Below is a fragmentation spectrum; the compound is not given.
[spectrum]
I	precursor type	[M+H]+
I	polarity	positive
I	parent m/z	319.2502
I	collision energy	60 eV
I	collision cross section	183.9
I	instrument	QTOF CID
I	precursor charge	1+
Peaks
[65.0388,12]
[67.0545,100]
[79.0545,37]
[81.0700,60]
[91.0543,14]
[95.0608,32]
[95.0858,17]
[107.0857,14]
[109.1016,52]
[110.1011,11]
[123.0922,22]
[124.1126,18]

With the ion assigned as [M+H]+, the free molecule has mass 319.2502 - 1.0073 = 318.2429.
8 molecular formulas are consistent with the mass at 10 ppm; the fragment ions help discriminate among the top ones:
C15H31FN4O2 -0.6 ppm, 64%
C16H35N2O2P -2.2 ppm, 64%
C18H30N4O +3.0 ppm, 97%
C11H27FN10 +7.9 ppm, 94%
C18H30N4O accounts for the largest share of fragment intensity and is selected (+3.0 ppm, RDBE 6).
How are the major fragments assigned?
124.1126 C8H14N+, loss of C10H17N3O
123.0922 C7H11N2+, loss of C11H20N2O
109.1016 C8H13+, loss of C10H18N4O
95.0608 C5H7N2+, loss of C13H24N2O
81.0700 C6H9+, loss of C12H22N4O
79.0545 C6H7+, loss of C12H24N4O
67.0545 C5H7+, loss of C13H24N4O
Here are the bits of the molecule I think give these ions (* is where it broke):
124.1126 *N1CCC2(CCCC2)C1
109.1016 *CCC1(C*)CCCC1
95.0608 *C(*)c1ccnn1C
67.0545 *C1(*)CCCC1
In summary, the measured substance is CC(C)C(CNC(=O)N1CCC2(CCCC2)C1)c1ccnn1C, of composition C18H30N4O.
